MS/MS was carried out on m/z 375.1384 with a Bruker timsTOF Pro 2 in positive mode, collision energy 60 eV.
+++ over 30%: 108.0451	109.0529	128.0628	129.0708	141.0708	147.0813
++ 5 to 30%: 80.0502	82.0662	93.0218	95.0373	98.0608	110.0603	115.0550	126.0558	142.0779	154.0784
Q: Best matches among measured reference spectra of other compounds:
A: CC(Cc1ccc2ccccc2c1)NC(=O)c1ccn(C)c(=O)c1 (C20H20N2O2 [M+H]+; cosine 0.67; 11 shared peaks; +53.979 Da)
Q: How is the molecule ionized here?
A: [M+H]+
Q: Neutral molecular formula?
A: C19H22N2O4S
Q: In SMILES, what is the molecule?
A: COc1cncc(S(=O)(=O)N2CCC3(CC2)OCCc2ccccc23)c1
